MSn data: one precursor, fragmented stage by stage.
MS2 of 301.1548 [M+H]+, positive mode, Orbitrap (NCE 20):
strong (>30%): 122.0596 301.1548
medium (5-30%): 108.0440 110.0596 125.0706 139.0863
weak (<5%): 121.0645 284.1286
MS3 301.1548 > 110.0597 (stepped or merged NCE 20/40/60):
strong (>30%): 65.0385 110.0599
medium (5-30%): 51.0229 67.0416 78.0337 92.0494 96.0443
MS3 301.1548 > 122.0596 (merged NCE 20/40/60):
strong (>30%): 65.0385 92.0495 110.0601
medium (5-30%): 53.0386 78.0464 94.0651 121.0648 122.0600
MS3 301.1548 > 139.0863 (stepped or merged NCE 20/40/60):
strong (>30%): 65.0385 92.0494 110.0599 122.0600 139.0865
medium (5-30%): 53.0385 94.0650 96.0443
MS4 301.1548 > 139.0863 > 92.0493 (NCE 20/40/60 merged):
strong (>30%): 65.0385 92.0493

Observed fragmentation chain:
C17H21N2O3+ -(C11H13NO2)-> C6H8NO+
C17H21N2O3+ -(C10H13NO2)-> C7H8NO+
C17H21N2O3+ -(C10H10O2)-> C7H11N2O+ -(CH5NO)-> C6H6N+
Question: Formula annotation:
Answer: C17H20N2O3
Question: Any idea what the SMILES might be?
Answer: c1cc(OC)ccc1CCC(=O)NCc1cccnc1OC
